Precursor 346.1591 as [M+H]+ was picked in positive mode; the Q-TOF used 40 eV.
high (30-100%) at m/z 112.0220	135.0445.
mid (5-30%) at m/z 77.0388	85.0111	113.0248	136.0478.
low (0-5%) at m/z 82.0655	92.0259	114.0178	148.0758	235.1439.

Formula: C18H23N3O2S
Fragments: 235.1439 C13H19N2O2+; 135.0445 C8H7O2+; 112.0220 C5H6NS+; 82.0655 C5H8N+; 77.0388 C6H5+
Smiles: COc1ccccc1C(=O)N(Cc1scnc1C)CC1CCNC1
